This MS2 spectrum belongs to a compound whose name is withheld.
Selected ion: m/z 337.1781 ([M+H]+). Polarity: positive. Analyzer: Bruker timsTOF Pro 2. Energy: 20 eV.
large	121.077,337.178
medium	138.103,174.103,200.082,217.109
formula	C18H20N6O
smiles	Cc1cn(-c2ccccc2)nc1NC(=O)NC1CCc2[nH]ncc2C1
name	3-(4-methyl-1-phenyl-1H-pyrazol-3-yl)-1-(4,5,6,7-tetrahydro-1H-indazol-5-yl)urea
